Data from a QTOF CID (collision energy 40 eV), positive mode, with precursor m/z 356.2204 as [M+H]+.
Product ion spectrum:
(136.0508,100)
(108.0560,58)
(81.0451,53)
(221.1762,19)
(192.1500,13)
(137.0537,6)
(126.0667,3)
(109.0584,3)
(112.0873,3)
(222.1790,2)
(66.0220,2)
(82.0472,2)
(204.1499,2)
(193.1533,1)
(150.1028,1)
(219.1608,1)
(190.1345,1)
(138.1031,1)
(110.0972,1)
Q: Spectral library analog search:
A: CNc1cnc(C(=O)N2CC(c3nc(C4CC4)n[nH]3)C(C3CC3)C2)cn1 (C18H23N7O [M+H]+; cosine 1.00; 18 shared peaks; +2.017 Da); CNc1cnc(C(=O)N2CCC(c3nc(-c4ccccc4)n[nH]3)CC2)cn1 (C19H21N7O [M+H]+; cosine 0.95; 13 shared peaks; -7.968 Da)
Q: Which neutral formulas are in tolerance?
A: C18H25N7O (+3.0 ppm), C20H31F2NS (-4.0 ppm), C17H35ClFNOS (+5.4 ppm); 33 CHNOPSFCl formulas within 10 ppm
Q: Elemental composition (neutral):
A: C18H25N7O
Q: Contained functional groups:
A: amide; pyrrolidine
Q: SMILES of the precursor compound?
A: CNc1cnc(C(=O)N2CC(c3nc(C(C)C)n[nH]3)C(C3CC3)C2)cn1
